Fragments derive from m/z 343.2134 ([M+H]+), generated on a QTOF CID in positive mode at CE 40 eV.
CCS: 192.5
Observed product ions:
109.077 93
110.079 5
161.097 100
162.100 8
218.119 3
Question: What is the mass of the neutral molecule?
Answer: 342.2056
Question: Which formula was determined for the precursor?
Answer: C19H27N4O2+
Question: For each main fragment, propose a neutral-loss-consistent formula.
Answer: 161.097 C11H13O+; 109.077 C6H9N2+
Question: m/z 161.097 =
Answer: C11H13O+
Question: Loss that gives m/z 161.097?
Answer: C8H14N4O
Question: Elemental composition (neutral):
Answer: C19H26N4O2
Question: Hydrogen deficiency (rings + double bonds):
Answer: 9
Question: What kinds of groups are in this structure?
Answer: amide; benzene ring; imidazole
Question: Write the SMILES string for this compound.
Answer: CC(C)(C)c1ccc(C(=O)NCC(=O)NC(C)(C)c2ncc[nH]2)cc1
